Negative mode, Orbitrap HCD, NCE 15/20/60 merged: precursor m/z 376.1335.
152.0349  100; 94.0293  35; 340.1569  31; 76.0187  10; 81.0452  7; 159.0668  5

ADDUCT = [M+Cl]-
FORMULA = C21H19N5
SMILES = Cc1nccn1-c1cc(NC(c2ccccc2)c2ccccc2)ncn1
NAME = N-(diphenylmethyl)-6-(2-methyl-1H-imidazol-1-yl)pyrimidin-4-amine
